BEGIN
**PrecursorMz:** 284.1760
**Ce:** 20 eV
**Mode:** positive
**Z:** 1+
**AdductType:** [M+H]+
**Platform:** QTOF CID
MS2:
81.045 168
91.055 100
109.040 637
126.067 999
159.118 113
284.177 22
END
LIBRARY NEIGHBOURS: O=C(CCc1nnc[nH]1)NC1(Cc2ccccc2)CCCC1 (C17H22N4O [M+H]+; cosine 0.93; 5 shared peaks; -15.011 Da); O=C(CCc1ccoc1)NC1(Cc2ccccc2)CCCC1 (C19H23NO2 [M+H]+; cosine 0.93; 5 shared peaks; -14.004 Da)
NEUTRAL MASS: 283.1685
FORMULA: C17H21N3O
FRAGMENTS: 159.118 C12H15+, 126.067 C5H8N3O+, 109.040 C5H5N2O+, 91.055 C7H7+, 81.045 C4H5N2+
NAME: N-(1-benzylcyclopentyl)-2-(1H-pyrazol-5-yl)acetamide
SMILES: O=C(Cc1ccn[nH]1)NC1(Cc2ccccc2)CCCC1
